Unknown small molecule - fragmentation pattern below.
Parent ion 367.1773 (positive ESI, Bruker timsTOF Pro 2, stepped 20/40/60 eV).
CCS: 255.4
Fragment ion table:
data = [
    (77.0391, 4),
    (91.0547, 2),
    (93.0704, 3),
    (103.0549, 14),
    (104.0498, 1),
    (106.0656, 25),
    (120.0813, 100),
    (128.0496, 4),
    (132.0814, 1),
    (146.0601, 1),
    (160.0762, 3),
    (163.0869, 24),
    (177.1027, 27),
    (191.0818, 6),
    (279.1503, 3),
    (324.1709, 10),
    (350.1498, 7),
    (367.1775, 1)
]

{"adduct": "[M+H]+", "neutral_losses": "H3N (ammonia) to 350.1498; CHNO (isocyanic acid) to 324.1709", "formula": "C20H22N4O3", "smiles": "NC(=O)NC(Cc1ccccc1)C(=O)NC1CCN(c2ccccc2)C1=O"}
